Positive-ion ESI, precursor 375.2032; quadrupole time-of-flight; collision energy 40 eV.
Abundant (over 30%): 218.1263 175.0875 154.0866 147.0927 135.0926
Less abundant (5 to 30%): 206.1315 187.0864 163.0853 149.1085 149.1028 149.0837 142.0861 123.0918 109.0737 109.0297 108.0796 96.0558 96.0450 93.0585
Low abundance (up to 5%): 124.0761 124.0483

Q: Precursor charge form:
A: [M+H]+
Q: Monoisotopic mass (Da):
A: 374.1954
Q: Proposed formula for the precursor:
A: C19H27N4O4+
Q: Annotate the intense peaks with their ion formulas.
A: 175.0875 C10H11N2O+, 154.0866 C8H12NO2+, 147.0927 C9H11N2+, 142.0861 C7H12NO2+, 135.0926 C8H11N2+
Q: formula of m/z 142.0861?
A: C7H12NO2+
Q: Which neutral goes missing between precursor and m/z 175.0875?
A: C9H16N2O3
Q: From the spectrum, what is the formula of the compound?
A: C19H26N4O4
Q: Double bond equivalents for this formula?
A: 9
Q: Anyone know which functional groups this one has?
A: amide, lactam, methoxy, furan, pyrazole
Q: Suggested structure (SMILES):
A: COCCN1C(=O)CC(CNC(=O)c2cocc2C)C1c1cnn(C)c1C
